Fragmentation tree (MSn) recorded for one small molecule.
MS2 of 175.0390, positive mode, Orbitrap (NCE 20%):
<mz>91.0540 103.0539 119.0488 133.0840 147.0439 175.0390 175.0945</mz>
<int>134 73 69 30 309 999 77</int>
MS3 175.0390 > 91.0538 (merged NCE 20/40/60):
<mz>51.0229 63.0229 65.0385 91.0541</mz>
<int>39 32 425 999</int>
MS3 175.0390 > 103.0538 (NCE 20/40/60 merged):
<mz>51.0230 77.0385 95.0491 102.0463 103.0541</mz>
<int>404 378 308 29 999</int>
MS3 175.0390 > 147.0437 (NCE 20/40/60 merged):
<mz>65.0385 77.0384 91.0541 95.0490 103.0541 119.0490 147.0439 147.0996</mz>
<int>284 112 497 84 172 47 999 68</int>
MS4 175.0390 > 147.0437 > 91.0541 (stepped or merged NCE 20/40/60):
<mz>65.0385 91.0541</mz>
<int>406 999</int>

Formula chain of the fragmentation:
C10H7O3+ -(C3O3)-> C7H7+
C10H7O3+ -(C2O3)-> C8H7+
C10H7O3+ -(CO)-> C9H7O2+ -(C2O2)-> C7H7+
{"adduct": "[M+H-H2O]+", "formula": "C10H8O4", "name": "3-(hydroxymethyl)-1-benzofuran-2-carboxylic acid", "smiles": "O=C(O)c1oc2ccccc2c1CO"}
